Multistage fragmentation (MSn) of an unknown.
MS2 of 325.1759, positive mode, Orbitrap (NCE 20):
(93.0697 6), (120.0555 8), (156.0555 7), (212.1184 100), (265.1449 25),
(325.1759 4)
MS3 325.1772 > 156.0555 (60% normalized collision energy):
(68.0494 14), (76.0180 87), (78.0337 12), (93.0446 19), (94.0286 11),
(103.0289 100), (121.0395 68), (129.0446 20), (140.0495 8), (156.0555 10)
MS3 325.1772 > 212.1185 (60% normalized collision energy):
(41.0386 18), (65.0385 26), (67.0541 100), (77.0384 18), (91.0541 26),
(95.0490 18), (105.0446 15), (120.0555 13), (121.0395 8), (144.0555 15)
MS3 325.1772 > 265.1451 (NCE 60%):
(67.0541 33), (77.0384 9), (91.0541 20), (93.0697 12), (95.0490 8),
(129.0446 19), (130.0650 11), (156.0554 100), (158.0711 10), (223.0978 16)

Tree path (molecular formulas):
C17H21N6O+ -(C8H15N3O)-> C9H6N3+
C17H21N6O+ -(C4H7N3O)-> C13H14N3+
C17H21N6O+ -(CH4N2O)-> C16H17N4+
Question: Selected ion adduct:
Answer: [M+H]+
Question: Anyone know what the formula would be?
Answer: C17H20N6O
Question: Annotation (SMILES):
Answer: COCc1cn(C2CC3CCC(C2)N3c2ncccc2C#N)nn1
